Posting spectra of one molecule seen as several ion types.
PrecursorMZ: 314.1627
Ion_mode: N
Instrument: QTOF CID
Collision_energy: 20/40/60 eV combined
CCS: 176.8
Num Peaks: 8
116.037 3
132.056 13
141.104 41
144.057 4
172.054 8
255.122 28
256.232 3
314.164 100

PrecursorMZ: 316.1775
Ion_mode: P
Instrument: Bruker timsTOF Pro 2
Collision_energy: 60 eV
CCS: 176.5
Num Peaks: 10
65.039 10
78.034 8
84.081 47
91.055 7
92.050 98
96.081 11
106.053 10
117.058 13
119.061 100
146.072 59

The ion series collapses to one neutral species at 315.1700 from 314.1627 as [M-H]-, 315.1702 from 316.1775 as [M+H]+.
1. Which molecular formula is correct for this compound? C16H21N5O2
2. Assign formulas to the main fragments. from the [M+H]+ precursor, 146.072 C8H8N3+, 119.061 C7H7N2+, 96.081 C6H10N+, 92.050 C6H6N+, 84.081 C5H10N+
3. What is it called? N-(1-{2-[4-(1H-pyrrol-1-yl)-1H-pyrazol-1-yl]acetyl}piperidin-3-yl)acetamide
4. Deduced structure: CC(=O)NC1CCCN(C(=O)Cn2cc(-n3cccc3)cn2)C1
